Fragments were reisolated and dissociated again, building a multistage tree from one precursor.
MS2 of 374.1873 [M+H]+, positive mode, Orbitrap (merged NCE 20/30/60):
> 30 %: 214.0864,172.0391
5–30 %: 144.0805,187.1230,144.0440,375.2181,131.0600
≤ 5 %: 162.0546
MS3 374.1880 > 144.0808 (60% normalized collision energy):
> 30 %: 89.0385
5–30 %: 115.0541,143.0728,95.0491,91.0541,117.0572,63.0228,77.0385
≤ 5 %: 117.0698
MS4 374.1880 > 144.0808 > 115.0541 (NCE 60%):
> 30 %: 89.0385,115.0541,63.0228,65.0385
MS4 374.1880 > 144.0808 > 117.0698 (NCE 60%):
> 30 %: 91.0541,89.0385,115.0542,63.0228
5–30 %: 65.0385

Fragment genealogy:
C23H24N3O2+ -(C13H14N2O2)-> C10H10N+ -(CH3N)-> C9H7+
C23H24N3O2+ -(C13H14N2O2)-> C10H10N+ -(CHN)-> C9H9+
Best-fit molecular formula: C23H23N3O2. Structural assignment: CC(C)n1cc(C(=O)NCCc2c[nH]c3ccccc23)c2ccccc2c1=O.
